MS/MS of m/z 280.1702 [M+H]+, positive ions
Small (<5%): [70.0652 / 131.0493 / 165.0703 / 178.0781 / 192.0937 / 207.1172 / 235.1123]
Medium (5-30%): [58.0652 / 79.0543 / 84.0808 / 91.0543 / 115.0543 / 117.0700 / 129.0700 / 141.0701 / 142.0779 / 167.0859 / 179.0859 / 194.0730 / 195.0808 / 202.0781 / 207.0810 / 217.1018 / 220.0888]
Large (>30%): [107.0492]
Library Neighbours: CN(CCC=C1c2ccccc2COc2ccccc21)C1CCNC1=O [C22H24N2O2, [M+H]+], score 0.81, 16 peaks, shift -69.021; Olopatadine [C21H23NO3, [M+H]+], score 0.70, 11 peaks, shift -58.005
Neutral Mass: 279.1623
Formula: C19H21NO
Fragments: 107.0492 C7H7O+, 84.0808 C5H10N+, 58.0652 C3H8N+
Class: Organoheterocyclic compounds > Benzoxepines > Dibenzoxepines
Smiles: CN(C)CCC=C1c2ccccc2COc2ccccc21
Name: doxepin
Instrument: Orbitrap ID-X
Collision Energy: NCE 45%
